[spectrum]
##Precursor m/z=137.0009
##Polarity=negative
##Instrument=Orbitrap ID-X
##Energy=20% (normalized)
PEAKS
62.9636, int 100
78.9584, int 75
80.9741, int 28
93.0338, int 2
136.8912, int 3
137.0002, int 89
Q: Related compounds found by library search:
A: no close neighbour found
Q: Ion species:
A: [M-H]-
Q: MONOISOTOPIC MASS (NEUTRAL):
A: 138.0082
Q: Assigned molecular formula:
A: C3H7O4P
Q: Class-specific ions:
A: 78.9584 = metaphosphate
Q: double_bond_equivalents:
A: 1
Q: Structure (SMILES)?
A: CC1OC1P(=O)(O)O
Q: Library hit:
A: Fosfomycin
Q: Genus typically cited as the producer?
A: Streptomyces
